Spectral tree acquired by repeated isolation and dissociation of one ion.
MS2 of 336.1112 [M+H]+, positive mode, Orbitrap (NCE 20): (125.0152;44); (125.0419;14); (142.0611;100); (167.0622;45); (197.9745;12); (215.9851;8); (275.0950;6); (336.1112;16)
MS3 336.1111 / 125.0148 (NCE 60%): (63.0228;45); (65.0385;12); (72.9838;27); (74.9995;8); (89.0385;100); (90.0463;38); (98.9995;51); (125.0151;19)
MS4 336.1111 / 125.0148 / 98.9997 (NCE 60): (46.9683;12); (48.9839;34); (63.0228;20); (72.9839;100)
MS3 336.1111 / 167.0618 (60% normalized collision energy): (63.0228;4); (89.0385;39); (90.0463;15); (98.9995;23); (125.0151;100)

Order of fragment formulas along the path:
C16H19ClN3O3+, minus C9H13N3O3 gives C7H6Cl+, minus C2H2 gives C5H4Cl+
C16H19ClN3O3+, minus C6H7N3O3 gives C10H12Cl+
- What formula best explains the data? C16H18ClN3O3
- Structure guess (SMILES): CCCC(C(=O)NCc1cc(=O)[nH]c(=O)[nH]1)c1ccc(Cl)cc1
